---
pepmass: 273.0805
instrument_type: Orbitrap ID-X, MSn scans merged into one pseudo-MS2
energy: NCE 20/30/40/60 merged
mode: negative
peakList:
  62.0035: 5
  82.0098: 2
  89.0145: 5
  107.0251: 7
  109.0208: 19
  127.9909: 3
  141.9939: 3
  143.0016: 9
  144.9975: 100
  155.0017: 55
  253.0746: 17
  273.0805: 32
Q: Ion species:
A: [M-H]-
Q: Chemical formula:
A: C12H16ClFN2O2
Q: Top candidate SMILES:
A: OC1(CCNc2c(F)cncc2Cl)CCOCC1
